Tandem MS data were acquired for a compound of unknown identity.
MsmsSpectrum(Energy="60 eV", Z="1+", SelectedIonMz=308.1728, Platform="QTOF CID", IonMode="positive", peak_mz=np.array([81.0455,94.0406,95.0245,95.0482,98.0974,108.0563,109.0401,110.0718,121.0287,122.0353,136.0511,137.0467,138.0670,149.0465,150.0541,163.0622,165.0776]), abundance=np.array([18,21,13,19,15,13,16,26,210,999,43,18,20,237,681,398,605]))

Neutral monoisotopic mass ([M+H]+): 308.1728 - 1.0073 = 307.1655 Da
Formula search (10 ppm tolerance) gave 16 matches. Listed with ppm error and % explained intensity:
C12H26N3O4P -1.9 ppm, 40%
C14H21N5O3 +3.5 ppm, 100%
C12H18FN9 -4.5 ppm, 74%
C14H21F4N3 -5.3 ppm, 92%
C19H21N3O -9.6 ppm, 42%
Since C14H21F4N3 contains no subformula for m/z 137.0467, and C14H21N5O3 yields C5H5N4O+, the latter is preferred.
Looks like C14H21N5O3 is the answer: fragments fit, +3.5 ppm, RDBE 7.
How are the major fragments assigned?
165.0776 C7H9N4O+, loss of C7H13NO2
163.0622 C7H7N4O+, loss of C7H15NO2
150.0541 C8H8NO2+, loss of C6H14N4O
149.0465 C6H5N4O+, loss of C8H17NO2
136.0511 C6H6N3O+, loss of C8H16N2O2
122.0353 C5H4N3O+, loss of C9H18N2O2
Portions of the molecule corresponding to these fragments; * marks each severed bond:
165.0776 *C(=O)Nc1cnc(N(C)C)nc1
163.0622 *C(=O)Nc1cnc(N(C)C)nc1
150.0541 *C(=O)C1CC(C)CN(C(*)=O)C1
122.0353 *C(=O)Nc1cnc(*)nc1
These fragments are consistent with 1-{[2-(dimethylamino)pyrimidin-5-yl]carbamoyl}-5-methylpiperidine-3-carboxylic acid, C14H21N5O3 (CC1CC(C(=O)O)CN(C(=O)Nc2cnc(N(C)C)nc2)C1).
Note: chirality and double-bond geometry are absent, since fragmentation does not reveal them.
